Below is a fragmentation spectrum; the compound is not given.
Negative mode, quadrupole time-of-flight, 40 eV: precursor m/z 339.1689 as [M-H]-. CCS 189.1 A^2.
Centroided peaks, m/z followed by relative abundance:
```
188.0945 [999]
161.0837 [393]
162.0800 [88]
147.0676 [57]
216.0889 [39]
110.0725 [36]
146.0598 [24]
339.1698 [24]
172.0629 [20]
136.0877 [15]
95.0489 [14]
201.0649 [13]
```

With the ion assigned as [M-H]-, the free molecule has mass 339.1689 + 1.0073 = 340.1762.
Of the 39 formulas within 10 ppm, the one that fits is C16H20N8O (+0.5 ppm, RDBE 11).
Here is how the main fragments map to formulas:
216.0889 C10H10N5O-, loss of C6H9N3
188.0945 C9H10N5-, loss of C7H9N3O
162.0800 C7H8N5-, loss of C9H11N3O
161.0837 C8H9N4-, loss of C8H10N4O
147.0676 C7H7N4-, loss of C9H12N4O
110.0725 C5H8N3-, loss of C11H11N5O
The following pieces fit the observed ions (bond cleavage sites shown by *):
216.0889 *CC(Nc1nc(C)nc2c1cnn2C)C(*)=O
188.0945 *CC(*)Nc1nc(C)nc2c1cnn2C
162.0800 *Nc1nc(C)nc2c1cnn2C
147.0676 *c1nc(C)nc2c1cnn2C
Match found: C16H20N8O / Cn1ncc2c(NC3CCN(c4cc(C)nn4C)C3=O)nc(C)nc21
Remember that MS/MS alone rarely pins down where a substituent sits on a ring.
